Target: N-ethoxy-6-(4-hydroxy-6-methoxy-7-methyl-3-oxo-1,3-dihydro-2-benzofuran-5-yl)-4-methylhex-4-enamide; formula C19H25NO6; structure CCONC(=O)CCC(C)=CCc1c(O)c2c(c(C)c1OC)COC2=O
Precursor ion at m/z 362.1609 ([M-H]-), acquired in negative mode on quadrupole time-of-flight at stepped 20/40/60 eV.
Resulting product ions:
large (>30%): m/z 245.082,362.161
medium (5-30%): m/z 191.035,201.092,203.035,273.112,284.093,316.119
CCS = 186.7
